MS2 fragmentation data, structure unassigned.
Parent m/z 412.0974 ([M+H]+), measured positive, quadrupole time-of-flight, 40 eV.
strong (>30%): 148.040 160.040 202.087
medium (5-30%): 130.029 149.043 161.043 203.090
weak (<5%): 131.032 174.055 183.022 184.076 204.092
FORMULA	C20H17N3O5S
SMILES	CC(C)C(C(=O)OCc1cc(=O)n2ccsc2n1)N1C(=O)c2ccccc2C1=O
